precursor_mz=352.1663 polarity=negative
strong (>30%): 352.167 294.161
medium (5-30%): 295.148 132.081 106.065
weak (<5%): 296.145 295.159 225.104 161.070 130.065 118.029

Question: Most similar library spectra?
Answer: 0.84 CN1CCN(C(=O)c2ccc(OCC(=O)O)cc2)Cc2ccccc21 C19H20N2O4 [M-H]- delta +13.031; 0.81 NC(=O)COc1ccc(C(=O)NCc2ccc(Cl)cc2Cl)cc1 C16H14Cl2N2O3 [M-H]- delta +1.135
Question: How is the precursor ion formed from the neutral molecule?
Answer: [M-H]-
Question: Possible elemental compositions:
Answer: C20H23N3O3 (-1.0 ppm), C15H32ClN3S2 (+2.7 ppm), C13H23N9OS (-3.0 ppm), C13H28FN5OS2 (+4.7 ppm), C16H27N5S2 (+7.9 ppm); 47 CHNOPSFCl formulas within 10 ppm
Question: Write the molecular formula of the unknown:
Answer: C20H23N3O3
Question: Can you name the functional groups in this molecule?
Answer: amide; aniline nitrogen; benzene ring; piperazine
Question: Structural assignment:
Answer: C1CN(C(=O)c2cccc(OCC(N)=O)c2)CCN1c1cccc(C)c1
Question: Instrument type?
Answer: Bruker timsTOF Pro 2
Question: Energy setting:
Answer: stepped 20/40/60 eV
Question: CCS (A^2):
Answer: 187.3
